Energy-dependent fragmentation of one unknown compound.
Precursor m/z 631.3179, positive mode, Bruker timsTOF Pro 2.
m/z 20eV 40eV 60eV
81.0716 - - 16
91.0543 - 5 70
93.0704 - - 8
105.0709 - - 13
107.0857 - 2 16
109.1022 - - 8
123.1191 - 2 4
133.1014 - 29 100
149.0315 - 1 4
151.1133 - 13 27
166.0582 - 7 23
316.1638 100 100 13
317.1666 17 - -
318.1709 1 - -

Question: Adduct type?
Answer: [2M+H]+
Question: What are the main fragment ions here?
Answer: 166.0582 C5H7F3N3+; 133.1014 C10H13+; 107.0857 C8H11+; 91.0543 C7H7+; 81.0716 C6H9+
Question: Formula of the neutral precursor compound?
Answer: C15H20F3N3O
Question: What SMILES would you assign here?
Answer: c1(CNC(=O)C2CC2C2CCCCC2)ncc(C(F)(F)F)[nH]1
Question: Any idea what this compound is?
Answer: 2-cyclohexyl-N-{[4-(trifluoromethyl)-1H-imidazol-2-yl]methyl}cyclopropane-1-carboxamide
